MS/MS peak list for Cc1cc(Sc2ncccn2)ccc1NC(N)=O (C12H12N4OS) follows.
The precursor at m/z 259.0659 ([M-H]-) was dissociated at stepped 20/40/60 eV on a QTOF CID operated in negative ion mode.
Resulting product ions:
+ (up to 5%): [217.059 / 184.087]
++ (5 to 30%): [201.039]
+++ (over 30%): [216.060 [C11H10N3S-] / 137.031 [C7H7NS-]]
CCS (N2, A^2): 163.2
